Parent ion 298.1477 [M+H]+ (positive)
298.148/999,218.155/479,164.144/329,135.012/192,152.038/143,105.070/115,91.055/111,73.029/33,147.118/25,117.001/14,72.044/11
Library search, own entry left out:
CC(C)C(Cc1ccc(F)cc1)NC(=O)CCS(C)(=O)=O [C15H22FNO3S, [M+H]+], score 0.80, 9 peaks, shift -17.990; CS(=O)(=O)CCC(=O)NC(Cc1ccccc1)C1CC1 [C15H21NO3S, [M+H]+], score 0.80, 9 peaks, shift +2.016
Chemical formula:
C15H23NO3S
Which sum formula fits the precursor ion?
C15H24NO3S+
Fragmentation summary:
218.155 C14H20NO+, 164.144 C11H18N+, 152.038 C4H10NO3S+, 135.012 C4H7O3S+, 91.055 C7H7+
Detected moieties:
amide, sulfone, benzene ring
Suggested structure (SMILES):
CC(C)(CNC(=O)CCS(C)(=O)=O)Cc1ccccc1
Which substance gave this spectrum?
N-(2,2-dimethyl-3-phenylpropyl)-3-methanesulfonylpropanamide
MS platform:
Bruker timsTOF Pro 2
Collision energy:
20 eV
CCS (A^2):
168.1
